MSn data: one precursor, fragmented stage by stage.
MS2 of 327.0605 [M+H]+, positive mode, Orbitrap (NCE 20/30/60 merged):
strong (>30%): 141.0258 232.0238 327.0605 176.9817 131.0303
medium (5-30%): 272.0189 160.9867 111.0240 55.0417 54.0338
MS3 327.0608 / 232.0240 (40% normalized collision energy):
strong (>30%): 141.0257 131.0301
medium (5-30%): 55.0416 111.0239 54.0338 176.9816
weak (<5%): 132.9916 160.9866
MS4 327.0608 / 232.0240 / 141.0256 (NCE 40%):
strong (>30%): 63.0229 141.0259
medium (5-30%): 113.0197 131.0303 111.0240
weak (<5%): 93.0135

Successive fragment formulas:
C14H13F2N2O3S+, minus C5H5NO gives C9H8F2NO2S+
- What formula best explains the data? C14H12F2N2O3S
- Tentative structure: O=S(=O)(c1cc(F)cc(F)c1)N1CC(Oc2ccncc2)C1
